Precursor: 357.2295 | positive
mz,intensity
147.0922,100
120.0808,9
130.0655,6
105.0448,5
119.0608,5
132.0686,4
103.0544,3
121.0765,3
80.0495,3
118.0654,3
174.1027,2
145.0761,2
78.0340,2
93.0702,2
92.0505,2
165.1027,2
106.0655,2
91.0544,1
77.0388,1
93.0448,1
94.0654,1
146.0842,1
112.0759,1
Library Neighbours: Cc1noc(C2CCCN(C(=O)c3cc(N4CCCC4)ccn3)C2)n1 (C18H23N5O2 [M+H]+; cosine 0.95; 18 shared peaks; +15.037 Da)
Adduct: [M+H]+
Neutral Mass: 356.2212
Formula: C20H28N4O2
Precursor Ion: C20H29N4O2+
Name: N-(cyclopropylmethyl)-1-[4-(pyrrolidin-1-yl)pyridine-2-carbonyl]piperidine-3-carboxamide
Smiles: O=C(NCC1CC1)C1CCCN(C(=O)c2cc(N3CCCC3)ccn2)C1
Instrument: Bruker timsTOF Pro 2
Collision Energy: 60 eV
Ccs: 194.7
